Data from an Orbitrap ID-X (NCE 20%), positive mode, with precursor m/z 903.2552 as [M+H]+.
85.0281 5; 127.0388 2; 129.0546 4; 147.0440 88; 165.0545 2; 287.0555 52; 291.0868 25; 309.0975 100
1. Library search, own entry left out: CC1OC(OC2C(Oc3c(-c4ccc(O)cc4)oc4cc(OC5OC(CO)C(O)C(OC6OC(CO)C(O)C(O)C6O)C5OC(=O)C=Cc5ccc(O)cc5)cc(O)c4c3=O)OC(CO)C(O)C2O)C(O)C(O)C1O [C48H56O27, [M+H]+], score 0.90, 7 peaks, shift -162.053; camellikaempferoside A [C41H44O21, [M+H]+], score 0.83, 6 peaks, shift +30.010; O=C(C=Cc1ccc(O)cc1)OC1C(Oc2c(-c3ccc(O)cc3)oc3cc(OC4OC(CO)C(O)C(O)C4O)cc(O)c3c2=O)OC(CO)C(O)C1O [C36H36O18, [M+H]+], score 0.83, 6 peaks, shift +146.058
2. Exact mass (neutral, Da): 902.2481
3. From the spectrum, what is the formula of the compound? C42H46O22
4. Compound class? Flavonoids / Flavonoid glycosides
5. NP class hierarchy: Shikimates and Phenylpropanoids; Flavonoids
6. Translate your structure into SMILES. CC1OC(OC2C(Oc3c(-c4ccc(O)cc4)oc4cc(OC5OC(CO)C(O)C(O)C5OC(=O)C=Cc5ccc(O)cc5)cc(O)c4c3=O)OC(CO)C(O)C2O)C(O)C(O)C1O
7. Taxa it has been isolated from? Allium ursinum
